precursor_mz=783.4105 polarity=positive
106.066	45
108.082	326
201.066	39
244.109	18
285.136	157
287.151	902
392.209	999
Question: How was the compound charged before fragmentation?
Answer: [2M+H]+
Question: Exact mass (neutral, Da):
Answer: 391.2008
Question: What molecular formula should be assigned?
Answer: C22H25N5O2
Question: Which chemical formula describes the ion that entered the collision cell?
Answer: C44H51N10O4+
Question: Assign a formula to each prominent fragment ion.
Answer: 392.209 C22H26N5O2+; 287.151 C15H19N4O2+; 285.136 C15H17N4O2+; 108.082 C7H10N+; 106.066 C7H8N+
Question: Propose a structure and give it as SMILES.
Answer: c1ccc(-c2cc(C(=O)N3CCN(C(C)c4cccnc4)CC3)[nH]n2)c(OC)c1
Question: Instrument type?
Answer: Bruker timsTOF Pro 2
Question: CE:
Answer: 40 eV
Question: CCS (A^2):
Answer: 272.6
